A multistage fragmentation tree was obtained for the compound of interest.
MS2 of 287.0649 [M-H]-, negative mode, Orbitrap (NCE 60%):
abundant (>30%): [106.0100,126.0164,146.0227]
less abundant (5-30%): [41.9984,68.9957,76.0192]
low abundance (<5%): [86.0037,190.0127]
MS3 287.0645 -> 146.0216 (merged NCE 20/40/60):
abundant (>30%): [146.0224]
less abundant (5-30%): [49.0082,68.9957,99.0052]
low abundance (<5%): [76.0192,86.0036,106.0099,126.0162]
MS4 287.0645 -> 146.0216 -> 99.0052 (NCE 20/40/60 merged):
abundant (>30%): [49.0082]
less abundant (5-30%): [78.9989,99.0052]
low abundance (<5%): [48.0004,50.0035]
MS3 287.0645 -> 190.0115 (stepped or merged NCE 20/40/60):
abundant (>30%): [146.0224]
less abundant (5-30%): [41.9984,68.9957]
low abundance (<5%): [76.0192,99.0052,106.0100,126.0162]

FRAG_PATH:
C12H10F3N2O3- -(C6H7NO3)-> C6H3F3N- -(CH2FN)-> C5HF2-
{"formula": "C12H11F3N2O3", "smiles": "O=C(O)C1CCN(C(=O)c2ccc(C(F)(F)F)cn2)C1"}
